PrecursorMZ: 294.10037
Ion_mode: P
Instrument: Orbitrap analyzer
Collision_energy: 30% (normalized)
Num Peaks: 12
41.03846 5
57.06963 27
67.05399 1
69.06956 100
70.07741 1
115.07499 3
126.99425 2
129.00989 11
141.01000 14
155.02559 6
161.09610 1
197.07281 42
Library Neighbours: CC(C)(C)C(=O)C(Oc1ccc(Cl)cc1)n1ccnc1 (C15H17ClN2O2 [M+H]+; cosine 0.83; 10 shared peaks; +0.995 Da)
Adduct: [M+H]+
Candidate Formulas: C14H16ClN3O2 (0.0 ppm), C6H18Cl2FN7O (-1.0 ppm), C12H12FN5O3 (+2.3 ppm), C8H17F2NO8 (+3.0 ppm); 17 CHNOPSFCl formulas within 5 ppm
Formula: C14H16ClN3O2
Fragments: 197.07281 C11H14ClO+; 141.01000 C7H6ClO+; 129.00989 C6H6ClO+; 69.06956 C5H9+; 57.06963 C4H9+
Diagnostic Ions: 57.06963 = butyl cation
Class: Benzenoids / Phenol ethers
Name: triadimefon
Smiles: CC(C)(C)C(=O)C(Oc1ccc(Cl)cc1)n1cncn1
